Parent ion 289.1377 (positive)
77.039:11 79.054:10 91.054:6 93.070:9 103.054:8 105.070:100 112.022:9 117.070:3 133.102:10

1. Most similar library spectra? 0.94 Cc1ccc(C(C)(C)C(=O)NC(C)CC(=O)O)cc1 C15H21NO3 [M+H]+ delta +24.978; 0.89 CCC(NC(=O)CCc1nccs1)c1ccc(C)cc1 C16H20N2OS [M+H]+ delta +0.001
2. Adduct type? [M+H]+
3. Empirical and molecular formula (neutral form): C16H20N2OS
4. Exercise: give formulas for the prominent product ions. 133.102 C10H13+, 112.022 C5H6NS+, 93.070 C7H9+, 79.054 C6H7+, 77.039 C6H5+
5. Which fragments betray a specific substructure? 77.039 = phenyl
6. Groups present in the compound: amide; benzene ring; thiazole
7. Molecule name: 2-methyl-2-(4-methylphenyl)-N-[2-(1,3-thiazol-2-yl)ethyl]propanamide
8. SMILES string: c1cnc(CCNC(=O)C(C)(C)c2ccc(C)cc2)s1
9. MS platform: Bruker timsTOF Pro 2
10. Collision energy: 60 eV
11. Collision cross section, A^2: 171.1
